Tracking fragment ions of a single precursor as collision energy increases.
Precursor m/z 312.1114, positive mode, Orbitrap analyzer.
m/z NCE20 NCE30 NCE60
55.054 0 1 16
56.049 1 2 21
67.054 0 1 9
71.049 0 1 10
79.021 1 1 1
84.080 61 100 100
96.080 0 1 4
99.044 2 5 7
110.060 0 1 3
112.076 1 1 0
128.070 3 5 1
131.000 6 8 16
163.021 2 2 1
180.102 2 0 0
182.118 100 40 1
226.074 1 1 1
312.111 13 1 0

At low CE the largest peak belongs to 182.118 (C10H16NO2+); by high CE, 84.080 (C5H10N+) is largest.
- Precursor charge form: [M+H]+
- Formula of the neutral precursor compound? C14H18ClN3O3
- Structure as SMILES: O=C(C1CCCO1)N1CCC(Oc2ncc(Cl)cn2)CC1
